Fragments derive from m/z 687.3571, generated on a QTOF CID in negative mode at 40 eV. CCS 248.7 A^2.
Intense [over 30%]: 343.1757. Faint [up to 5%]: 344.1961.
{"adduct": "[2M-H]-", "formula": "C16H23F3N4O"}
